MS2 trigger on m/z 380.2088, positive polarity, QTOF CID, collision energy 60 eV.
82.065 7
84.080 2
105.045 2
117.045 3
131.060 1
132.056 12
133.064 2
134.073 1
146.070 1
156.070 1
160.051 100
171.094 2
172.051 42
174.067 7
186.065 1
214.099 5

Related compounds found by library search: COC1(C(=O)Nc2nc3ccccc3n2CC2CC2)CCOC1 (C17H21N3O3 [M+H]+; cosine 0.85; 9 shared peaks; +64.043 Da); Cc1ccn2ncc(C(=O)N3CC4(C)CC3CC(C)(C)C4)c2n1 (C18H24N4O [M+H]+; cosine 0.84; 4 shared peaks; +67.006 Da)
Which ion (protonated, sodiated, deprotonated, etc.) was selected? [M+H]+
What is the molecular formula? C21H25N5O2
Peak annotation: 214.099 C12H12N3O+, 174.067 C9H8N3O+, 172.051 C9H6N3O+, 160.051 C8H6N3O+, 132.056 C7H6N3+, 82.065 C5H8N+
Identify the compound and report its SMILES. O=C(Nc1nc2ccccc2n1CC1CC1)c1cc(CC2CCNCC2)on1
